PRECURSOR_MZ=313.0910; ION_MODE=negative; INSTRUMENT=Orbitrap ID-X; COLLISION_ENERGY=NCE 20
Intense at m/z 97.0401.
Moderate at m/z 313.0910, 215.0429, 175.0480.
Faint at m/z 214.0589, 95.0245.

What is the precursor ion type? [M-H]-
Calculate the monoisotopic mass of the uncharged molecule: 314.0991
What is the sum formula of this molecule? C13H13F3N4O2
MS2 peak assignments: 214.0589 C9H7F3N3-; 175.0480 C7H6F3N2-; 97.0401 C4H5N2O-
rdbe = 8
Structural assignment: Cc1cc(NC(=O)Cn2nc(C(F)(F)F)cc2C2CC2)no1
